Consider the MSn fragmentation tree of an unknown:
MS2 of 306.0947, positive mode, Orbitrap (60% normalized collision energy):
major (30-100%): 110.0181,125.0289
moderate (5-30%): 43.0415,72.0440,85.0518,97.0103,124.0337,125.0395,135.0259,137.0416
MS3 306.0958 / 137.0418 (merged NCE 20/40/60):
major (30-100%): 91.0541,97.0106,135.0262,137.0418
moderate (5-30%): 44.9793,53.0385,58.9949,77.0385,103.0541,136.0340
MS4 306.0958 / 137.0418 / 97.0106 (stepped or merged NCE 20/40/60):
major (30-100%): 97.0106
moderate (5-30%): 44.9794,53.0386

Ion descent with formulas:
C16H17FNO2S+, minus C8H8FNO2 gives C8H9S+, minus C3H4 gives C5H5S+
ADDUCT	[M+H]+
FORMULA	C16H16FNO2S
SMILES	O=C(COc1ccc(F)cc1)N1CCC(c2ccsc2)C1
